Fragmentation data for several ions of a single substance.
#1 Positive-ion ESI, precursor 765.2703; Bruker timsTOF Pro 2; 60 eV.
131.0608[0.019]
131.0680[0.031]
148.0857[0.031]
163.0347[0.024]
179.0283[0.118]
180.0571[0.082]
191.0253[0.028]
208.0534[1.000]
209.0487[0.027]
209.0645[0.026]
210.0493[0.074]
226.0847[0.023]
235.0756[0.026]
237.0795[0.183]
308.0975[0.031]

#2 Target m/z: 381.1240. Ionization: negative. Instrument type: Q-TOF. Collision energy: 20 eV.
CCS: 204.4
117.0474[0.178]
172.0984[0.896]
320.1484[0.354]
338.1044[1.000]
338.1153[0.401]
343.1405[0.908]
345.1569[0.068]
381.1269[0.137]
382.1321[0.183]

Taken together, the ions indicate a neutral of 382.1315 from 765.2703 as [2M+H]+, 382.1313 from 381.1240 as [M-H]-.
Formula	C19H19ClN6O
Fragments	from the [M-H]- precursor, 338.1153 C18H17ClN5-, 320.1484 C18H18N5O-, 172.0984 C11H12N2-
Smiles	O=C(NCc1nnnn1-c1ccccc1)C1CNCC1c1ccc(Cl)cc1
Name	(3S,4R)-4-(4-chlorophenyl)-N-[(1-phenyl-1H-1,2,3,4-tetrazol-5-yl)methyl]pyrrolidine-3-carboxamide
